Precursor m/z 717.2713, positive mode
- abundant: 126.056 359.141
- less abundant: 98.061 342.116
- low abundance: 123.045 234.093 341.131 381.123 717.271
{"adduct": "[2M+H]+", "formula": "C19H19FN2O4", "fragments": "98.061 C5H8NO+", "groups": "amide, lactam, methoxy, benzene ring, aryl fluoride", "smiles": "COc1ccccc1Oc1ccc(NC(=O)C2CCNC(=O)C2)cc1F", "instrument": "Bruker timsTOF Pro 2", "collision_energy": "20/40/60 eV combined", "ccs": "253.4"}
